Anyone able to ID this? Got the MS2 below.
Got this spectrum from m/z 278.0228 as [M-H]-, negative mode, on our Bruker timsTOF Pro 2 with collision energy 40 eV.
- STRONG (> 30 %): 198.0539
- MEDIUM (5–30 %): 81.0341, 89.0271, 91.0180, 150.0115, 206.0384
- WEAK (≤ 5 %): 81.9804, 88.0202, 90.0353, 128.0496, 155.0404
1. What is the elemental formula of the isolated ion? C13H9ClNO4-
2. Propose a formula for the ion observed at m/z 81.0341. C5H5O-
3. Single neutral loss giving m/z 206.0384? C2O3
4. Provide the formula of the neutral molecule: C13H10ClNO4
5. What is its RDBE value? 9
6. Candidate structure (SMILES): Cc1ccc(C(=O)Nc2cc(Cl)cc(C(=O)O)c2)o1
7. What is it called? 3-chloro-5-(5-methylfuran-2-amido)benzoic acid
